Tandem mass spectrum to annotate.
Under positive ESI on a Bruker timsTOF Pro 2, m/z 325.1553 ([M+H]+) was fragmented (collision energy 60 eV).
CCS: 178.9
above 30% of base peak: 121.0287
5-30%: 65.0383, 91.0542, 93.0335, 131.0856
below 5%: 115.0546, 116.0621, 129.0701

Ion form [M+H]+; neutral M computed as 325.1553 - 1.0073 = 324.1480.
42 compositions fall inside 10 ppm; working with C19H20N2O3 (+1.9 ppm; RDBE 11).
Can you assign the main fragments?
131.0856 C10H11+, loss of C9H10N2O3
121.0287 C7H5O2+, loss of C12H16N2O
116.0621 C9H8+, loss of C10H13N2O3
93.0335 C6H5O+, loss of C13H16N2O2
91.0542 C7H7+, loss of C12H14N2O3; benzyl/tropylium
65.0383 C5H5+, loss of C14H16N2O3
Identified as 2-(carbamoylmethoxy)-N-(1,2,3,4-tetrahydronaphthalen-2-yl)benzamide (C19H20N2O3); SMILES: NC(=O)COc1ccccc1C(=O)NC1CCc2ccccc2C1
